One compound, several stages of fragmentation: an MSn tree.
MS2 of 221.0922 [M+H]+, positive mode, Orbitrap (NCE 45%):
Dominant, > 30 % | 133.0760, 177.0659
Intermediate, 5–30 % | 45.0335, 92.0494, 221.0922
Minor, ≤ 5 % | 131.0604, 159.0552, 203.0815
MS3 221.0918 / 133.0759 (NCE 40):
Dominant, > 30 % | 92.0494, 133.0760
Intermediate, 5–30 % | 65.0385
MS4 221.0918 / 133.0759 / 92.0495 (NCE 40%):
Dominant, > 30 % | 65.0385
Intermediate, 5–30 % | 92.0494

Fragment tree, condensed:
C11H13N2O3+, minus C3H4O3 gives C8H9N2+, minus C2H3N gives C6H6N+
formula: C11H12N2O3
smiles: c1(C)nc2cc(C(=O)O)ccc2n1CCO
